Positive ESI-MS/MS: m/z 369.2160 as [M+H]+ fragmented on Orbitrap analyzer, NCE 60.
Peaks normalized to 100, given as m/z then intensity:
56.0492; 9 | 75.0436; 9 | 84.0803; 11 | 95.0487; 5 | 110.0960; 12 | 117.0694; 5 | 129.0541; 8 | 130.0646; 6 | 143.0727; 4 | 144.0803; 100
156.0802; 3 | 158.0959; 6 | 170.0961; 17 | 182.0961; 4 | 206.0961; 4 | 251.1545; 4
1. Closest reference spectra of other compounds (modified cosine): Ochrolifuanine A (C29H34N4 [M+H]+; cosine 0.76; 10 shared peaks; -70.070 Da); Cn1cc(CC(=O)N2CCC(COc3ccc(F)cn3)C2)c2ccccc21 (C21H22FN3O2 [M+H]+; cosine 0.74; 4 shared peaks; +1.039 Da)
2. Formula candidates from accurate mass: C19H32ClF3O (-1.8 ppm), C16H33ClN2O5 (+2.5 ppm), C22H28N2O3 (-3.4 ppm), C13H30FN6O3P (-3.7 ppm), C10H25F5N8O (+4.3 ppm); 22 CHNOPSFCl formulas within 5 ppm
3. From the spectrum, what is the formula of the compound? C22H28N2O3
4. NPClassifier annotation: Alkaloids / Tryptophan alkaloids / Corynanthe type
5. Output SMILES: CCC1CN2CCc3c([nH]c4ccccc34)C2CC1C(=COC)C(=O)OC
6. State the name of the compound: Hirsutine
7. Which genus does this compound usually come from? Uncaria
